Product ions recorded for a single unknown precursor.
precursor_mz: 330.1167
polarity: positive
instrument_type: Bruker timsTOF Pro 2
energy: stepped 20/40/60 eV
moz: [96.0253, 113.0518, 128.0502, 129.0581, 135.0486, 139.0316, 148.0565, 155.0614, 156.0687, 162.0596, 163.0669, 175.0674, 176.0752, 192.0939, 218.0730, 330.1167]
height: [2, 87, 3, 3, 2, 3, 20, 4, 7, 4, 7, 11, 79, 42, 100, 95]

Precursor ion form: [M+H]+
Molecular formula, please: C16H13F2N5O
Proposed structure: c1cncn1-c1ccc(CNC(=O)Nc2ccncc2F)cc1F
